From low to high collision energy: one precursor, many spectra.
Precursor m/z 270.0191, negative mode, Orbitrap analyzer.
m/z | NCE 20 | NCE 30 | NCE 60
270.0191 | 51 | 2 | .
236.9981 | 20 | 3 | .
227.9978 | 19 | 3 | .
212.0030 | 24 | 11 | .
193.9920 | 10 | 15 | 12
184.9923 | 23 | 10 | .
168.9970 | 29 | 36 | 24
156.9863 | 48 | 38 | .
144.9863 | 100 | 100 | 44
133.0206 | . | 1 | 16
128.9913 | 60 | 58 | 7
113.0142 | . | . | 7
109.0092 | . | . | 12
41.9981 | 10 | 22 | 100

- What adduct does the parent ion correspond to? [M-H]-
- From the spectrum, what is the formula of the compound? C9H7ClFN5O2
- SMILES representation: Nc1nonc1C(=Nc1ccc(F)c(Cl)c1)NO
